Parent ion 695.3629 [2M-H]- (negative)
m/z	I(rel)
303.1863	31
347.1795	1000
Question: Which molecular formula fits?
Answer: C19H25FN2O3
Question: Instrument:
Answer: Bruker timsTOF Pro 2
Question: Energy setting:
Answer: 20/40/60 eV combined
Question: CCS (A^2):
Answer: 267.0
